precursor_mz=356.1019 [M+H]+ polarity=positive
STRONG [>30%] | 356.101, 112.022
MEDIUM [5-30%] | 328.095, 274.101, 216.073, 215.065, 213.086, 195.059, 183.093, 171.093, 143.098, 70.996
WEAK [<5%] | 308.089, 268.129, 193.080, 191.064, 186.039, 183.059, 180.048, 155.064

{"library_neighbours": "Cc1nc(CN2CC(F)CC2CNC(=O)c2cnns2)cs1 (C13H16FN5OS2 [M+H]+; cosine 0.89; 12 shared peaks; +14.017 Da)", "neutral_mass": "355.0937", "candidate_formulas": "C14H18FN5OS2 (+2.7 ppm), C15H27Cl2NS2 (-4.4 ppm), C9H18F5N5S2 (+6.3 ppm); 97 CHNOPSFCl formulas within 10 ppm", "formula": "C14H18FN5OS2", "smiles": "Cc1nc(CN2CC(F)CC2CN(C)C(=O)c2cnns2)cs1", "instrument": "Bruker timsTOF Pro 2", "collision_energy": "20/40/60 eV combined"}
